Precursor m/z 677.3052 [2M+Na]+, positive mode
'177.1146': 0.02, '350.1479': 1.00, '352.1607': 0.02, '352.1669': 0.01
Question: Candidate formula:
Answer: C18H21N3O3
Question: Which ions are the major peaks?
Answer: 350.1479 C18H21N3NaO3+
Question: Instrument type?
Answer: Bruker timsTOF Pro 2
Question: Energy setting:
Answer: 20 eV
Question: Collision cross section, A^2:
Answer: 253.8
